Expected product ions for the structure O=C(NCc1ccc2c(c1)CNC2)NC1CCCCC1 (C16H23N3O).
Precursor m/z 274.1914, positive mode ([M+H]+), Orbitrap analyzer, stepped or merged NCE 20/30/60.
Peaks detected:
strong (>30%): 105.070 [C8H9+] 132.081 [C9H10N+] 274.192 [C16H24N3O+]
medium (5-30%): 55.054 [C4H7+] 117.057 [C8H7N+] 120.081 [C8H10N+] 149.107 [C9H13N2+] 175.087 [C10H11N2O+]
weak (<5%): 79.054 [C6H7+] 83.085 [C6H11+] 100.112 [C6H14N+] 103.054 [C8H7+] 115.054 [C9H7+] 131.073 [C9H9N+]
